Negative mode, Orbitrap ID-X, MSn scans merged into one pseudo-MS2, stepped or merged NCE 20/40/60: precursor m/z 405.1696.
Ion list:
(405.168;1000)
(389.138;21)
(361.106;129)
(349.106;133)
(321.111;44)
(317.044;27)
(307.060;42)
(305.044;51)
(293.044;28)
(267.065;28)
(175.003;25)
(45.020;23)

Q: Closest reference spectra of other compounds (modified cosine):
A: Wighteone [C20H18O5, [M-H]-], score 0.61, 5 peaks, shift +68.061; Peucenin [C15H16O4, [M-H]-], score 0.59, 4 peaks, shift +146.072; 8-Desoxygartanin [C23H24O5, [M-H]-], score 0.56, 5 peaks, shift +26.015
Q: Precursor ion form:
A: [M-H]-
Q: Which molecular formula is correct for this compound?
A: C25H26O5
Q: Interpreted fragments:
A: 349.106 C21H17O5-, 321.111 C20H17O4-
Q: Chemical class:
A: Isoflavonoids / Isoflav-2-enes
Q: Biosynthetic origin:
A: Shikimates and Phenylpropanoids; Isoflavonoids; Isoflavones
Q: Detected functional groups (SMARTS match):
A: phenol, benzene ring, prenyl
Q: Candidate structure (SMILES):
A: CC(C)=CCc1cc(-c2coc3c(CC=C(C)C)c(O)cc(O)c3c2=O)ccc1O
Q: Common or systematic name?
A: isolupalbigenin
Q: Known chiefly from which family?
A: Fabaceae
